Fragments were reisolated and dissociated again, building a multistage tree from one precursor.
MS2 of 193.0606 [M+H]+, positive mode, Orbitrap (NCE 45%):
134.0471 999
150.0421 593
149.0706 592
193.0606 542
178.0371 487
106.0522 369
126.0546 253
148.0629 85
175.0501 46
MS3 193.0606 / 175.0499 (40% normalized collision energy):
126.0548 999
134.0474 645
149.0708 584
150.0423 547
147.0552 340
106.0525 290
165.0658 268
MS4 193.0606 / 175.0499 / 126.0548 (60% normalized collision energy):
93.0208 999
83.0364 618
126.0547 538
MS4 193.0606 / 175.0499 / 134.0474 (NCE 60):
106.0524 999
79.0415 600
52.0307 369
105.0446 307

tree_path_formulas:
C9H9N2O3+, minus H2O gives C9H7N2O2+, minus C2HO gives C7H6N2O+
Suggest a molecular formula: C9H8N2O3
Compound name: 7-METHOXYIMIDAZO[1,2-A]PYRIDINE-3-CARBOXYLIC ACID
Output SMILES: COc1ccn2c(C(=O)O)cnc2c1
